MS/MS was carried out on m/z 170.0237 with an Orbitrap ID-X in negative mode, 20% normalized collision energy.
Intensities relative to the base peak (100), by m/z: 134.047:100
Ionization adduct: [M+Cl]-
Q: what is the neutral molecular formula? C5H5N5
Which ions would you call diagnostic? 134.047 = deprotonated adenine
How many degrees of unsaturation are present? 6
To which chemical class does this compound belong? Organoheterocyclic compounds > Imidazopyrimidines > Purines and purine derivatives
What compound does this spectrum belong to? adenine
SMILES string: Nc1ncnc2nc[nH]c12
